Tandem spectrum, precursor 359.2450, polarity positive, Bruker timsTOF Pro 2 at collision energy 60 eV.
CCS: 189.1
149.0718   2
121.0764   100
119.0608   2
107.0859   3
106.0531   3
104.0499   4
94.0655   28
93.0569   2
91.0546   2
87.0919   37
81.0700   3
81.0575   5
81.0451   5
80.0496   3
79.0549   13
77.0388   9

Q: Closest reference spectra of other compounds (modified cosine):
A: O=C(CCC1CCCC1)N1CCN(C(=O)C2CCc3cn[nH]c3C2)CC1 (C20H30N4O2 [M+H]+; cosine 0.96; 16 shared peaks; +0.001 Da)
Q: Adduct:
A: [M+H]+
Q: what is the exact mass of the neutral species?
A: 358.2369
Q: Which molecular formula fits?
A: C20H30N4O2
Q: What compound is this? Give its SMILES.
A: O=C(CCC1CCCC1)N1CCN(C(=O)C2CCc3[nH]ncc3C2)CC1
